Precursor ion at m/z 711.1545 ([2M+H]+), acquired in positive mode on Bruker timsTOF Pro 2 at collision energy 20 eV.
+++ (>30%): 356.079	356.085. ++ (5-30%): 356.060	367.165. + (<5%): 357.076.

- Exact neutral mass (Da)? 355.0739
- Molecular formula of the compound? C16H13N5O3S
